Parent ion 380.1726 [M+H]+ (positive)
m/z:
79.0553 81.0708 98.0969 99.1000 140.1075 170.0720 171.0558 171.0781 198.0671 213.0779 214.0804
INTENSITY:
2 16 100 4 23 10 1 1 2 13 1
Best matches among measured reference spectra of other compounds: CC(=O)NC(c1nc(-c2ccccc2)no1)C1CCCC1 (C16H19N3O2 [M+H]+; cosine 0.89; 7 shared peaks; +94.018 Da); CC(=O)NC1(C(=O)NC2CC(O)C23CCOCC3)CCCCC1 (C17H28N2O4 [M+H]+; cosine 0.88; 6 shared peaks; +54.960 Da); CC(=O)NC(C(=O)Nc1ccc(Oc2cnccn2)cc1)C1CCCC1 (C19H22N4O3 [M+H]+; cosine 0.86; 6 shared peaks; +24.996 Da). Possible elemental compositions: C20H21N5O3 (+2.3 ppm), C16H26FNO8 (+2.8 ppm), C10H27FN5O7P (+5.6 ppm), C15H29F4NOS2 (+7.0 ppm); 77 CHNOPSFCl formulas within 10 ppm. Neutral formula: C20H21N5O3. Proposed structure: CC(=O)NC(c1nc(-c2ccc(Oc3ncccn3)cc2)no1)C1CCCC1. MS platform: Bruker timsTOF Pro 2. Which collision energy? 40 eV. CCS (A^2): 198.2.
